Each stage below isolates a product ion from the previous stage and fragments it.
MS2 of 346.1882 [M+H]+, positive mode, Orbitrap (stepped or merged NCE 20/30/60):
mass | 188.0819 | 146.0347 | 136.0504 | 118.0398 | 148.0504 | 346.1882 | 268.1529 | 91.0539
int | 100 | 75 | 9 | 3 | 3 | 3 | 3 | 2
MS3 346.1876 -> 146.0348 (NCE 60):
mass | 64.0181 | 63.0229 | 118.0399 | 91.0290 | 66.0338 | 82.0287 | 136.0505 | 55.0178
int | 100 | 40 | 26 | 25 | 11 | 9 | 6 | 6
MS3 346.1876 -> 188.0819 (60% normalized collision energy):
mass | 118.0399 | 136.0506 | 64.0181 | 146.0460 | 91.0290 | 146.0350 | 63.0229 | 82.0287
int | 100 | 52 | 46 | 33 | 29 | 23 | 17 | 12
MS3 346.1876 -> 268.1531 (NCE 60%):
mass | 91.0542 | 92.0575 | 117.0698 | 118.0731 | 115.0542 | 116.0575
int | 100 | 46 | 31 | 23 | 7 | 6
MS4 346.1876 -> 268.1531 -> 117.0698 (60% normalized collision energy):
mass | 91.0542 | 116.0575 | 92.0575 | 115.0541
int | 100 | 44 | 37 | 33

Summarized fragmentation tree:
C17H24N5O3+ -(C10H20N2O2)-> C7H4N3O+
C17H24N5O3+ -(C7H14N2O2)-> C10H10N3O+
State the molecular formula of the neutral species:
C17H23N5O3
Please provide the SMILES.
COCC(=O)N1CCN(C(=O)c2cnc3c(cnn3C(C)C)c2)CC1
